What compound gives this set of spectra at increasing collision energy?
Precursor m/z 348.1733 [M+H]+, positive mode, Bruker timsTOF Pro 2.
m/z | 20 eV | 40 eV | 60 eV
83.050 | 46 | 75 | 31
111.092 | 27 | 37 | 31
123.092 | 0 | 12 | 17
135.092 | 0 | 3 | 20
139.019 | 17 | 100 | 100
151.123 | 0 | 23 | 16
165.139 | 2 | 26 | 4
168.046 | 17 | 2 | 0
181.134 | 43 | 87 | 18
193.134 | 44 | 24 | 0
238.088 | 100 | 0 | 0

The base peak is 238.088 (C12H13FNO3+) when the collision energy is low and 139.019 (C7H4FO2+) when it is high.
Fragments: 238.088 C12H13FNO3+, 193.134 C11H17N2O+, 181.134 C10H17N2O+, 168.046 C8H7FNO2+, 165.139 C10H17N2+, 151.123 C9H15N2+, 139.019 C7H4FO2+, 135.092 C8H11N2+
Formula: C18H22FN3O3
Name: rac-4-fluoro-2-hydroxy-N-{[(2R,3S)-2-(1,3,5-trimethyl-1H-pyrazol-4-yl)oxolan-3-yl]methyl}benzamide
Smiles: Cc1nn(C)c(C)c1C1OCCC1CNC(=O)c1ccc(F)cc1O
